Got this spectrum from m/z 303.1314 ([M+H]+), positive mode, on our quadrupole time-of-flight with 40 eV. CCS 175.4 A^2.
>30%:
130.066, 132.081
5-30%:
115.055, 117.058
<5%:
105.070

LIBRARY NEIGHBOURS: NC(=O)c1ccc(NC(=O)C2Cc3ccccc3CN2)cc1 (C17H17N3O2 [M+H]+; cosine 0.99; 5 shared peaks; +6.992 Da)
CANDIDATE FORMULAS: C12H22N4OS2 (+2.1 ppm), C9H15FN8O3 (-3.3 ppm), C17H16F2N2O (+3.5 ppm), C20H15FN2 (+7.3 ppm), C10H13F3N8 (+8.6 ppm); 39 CHNOPSFCl formulas within 10 ppm
FORMULA: C17H16F2N2O
SMILES: O=C(Nc1cccc(C(F)F)c1)C1Cc2ccccc2CN1
NAME: N-[3-(difluoromethyl)phenyl]-1,2,3,4-tetrahydroisoquinoline-3-carboxamide
